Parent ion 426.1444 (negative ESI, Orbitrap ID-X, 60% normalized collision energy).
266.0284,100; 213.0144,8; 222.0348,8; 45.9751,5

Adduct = [M-H]-
Neutral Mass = 427.1517
Formula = C18H23F6N3S
Smiles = CN(C)C1CCCCC1NC(=S)NCc1cc(C(F)(F)F)cc(C(F)(F)F)c1
